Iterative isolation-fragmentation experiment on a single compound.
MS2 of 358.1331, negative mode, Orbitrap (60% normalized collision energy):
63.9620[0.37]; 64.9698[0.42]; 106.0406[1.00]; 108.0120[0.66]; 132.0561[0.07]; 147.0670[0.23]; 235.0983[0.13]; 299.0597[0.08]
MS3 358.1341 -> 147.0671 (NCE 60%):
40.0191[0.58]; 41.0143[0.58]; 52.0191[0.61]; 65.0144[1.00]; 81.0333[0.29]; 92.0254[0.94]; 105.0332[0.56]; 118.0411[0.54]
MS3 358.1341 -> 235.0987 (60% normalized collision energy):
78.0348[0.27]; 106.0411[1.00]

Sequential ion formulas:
C17H20N5O2S- -(C10H13NO2S)-> C7H7N4-
C17H20N5O2S- -(C3H9NO2S)-> C14H11N4-
State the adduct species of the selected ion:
[M-H]-
Assigned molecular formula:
C17H21N5O2S
Translate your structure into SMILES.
N(C)(C)S(=O)(=O)c1cccc(C(C)Nc2nccn3nc(C)cc23)c1
